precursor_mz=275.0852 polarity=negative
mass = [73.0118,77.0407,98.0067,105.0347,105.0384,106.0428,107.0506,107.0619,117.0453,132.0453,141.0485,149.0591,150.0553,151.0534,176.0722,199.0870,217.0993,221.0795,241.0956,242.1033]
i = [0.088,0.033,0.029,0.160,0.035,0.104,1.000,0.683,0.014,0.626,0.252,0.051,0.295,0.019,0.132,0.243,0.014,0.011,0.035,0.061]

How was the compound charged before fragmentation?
[M-H]-
Possible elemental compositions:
C14H16N2O2S (-2.8 ppm), C6H18ClFN6OS (-3.8 ppm), C11H18Cl2N4 (+5.9 ppm), C19H13FO (-9.3 ppm), C17H12N2O2 (+9.4 ppm); 38 CHNOPSFCl formulas within 10 ppm
Predicted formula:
C14H16N2O2S
Annotate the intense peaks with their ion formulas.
150.0553 C8H8NO2-, 132.0453 C8H6NO-, 107.0506 C7H7O-
Compound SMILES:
Cc1ccc(O)c(C(=O)NC(C)c2csc(C)n2)c1
Instrument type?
Bruker timsTOF Pro 2
Collision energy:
40 eV
Collision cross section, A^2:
170.0
